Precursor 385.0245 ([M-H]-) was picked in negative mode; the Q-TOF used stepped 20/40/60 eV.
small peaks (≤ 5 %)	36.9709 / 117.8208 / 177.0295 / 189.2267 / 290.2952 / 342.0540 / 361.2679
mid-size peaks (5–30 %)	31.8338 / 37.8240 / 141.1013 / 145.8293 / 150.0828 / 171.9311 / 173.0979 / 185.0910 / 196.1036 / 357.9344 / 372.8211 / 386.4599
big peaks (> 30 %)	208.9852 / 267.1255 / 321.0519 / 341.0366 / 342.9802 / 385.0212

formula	C13H14ClF3N2O4S
fragments	341.0366 C12H13ClF3N2O2S-, 321.0519 C12H12F3N2O3S-
smiles	O=C(O)CN1CCN(S(=O)(=O)c2cc(C(F)(F)F)ccc2Cl)CC1
